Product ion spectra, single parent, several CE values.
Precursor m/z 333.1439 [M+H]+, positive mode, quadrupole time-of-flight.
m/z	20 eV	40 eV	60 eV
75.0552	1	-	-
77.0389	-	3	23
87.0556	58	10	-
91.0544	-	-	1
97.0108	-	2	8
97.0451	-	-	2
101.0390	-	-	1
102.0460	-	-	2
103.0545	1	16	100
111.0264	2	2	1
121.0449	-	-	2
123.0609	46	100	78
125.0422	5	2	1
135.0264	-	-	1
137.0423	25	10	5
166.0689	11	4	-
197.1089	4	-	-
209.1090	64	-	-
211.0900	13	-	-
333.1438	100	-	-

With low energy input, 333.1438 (C18H22FN2OS+) is the prominent product ion; with high energy input, 103.0545 (C8H7+) is.
- Product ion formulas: 211.0900 C10H15N2OS+; 209.1090 C11H14FN2O+; 166.0689 C9H12NS+; 137.0423 C8H9S+; 123.0609 C8H8F+; 103.0545 C8H7+; 87.0556 C3H7N2O+; 77.0389 C6H5+
- Composition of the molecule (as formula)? C18H21FN2OS
- Any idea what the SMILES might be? CC(NC(=O)CN1CCc2sccc2C1C)c1ccc(F)cc1
